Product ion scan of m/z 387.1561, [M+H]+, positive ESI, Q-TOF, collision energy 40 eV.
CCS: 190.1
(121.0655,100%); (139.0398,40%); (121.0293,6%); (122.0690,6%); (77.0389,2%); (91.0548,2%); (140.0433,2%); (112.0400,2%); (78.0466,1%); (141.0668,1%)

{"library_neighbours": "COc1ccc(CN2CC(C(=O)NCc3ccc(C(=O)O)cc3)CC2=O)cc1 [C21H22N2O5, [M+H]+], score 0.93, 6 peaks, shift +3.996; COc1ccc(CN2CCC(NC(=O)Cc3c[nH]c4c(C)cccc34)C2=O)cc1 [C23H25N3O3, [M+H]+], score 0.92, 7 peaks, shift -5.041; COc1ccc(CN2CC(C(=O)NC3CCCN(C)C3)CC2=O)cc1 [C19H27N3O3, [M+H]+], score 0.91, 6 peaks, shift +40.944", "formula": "C20H22N2O6", "fragments": "139.0398 C7H7O3+, 121.0655 C8H9O+, 121.0293 C7H5O2+", "smiles": "COc1ccc(CN2CC(C(=O)NCc3cc(C(=O)O)c(C)o3)CC2=O)cc1"}
